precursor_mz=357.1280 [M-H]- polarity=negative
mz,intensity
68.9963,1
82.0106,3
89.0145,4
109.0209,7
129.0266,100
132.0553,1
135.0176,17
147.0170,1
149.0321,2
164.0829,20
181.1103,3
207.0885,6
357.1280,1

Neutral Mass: 358.1365
Formula: C14H17F3N6O2
Precursor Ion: C14H16F3N6O2-
Smiles: COCc1nc2n(n1)CC(NC(=O)Cn1ccc(C(F)(F)F)n1)CC2
Instrument: Bruker timsTOF Pro 2
Collision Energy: 40 eV
Ccs: 186.0
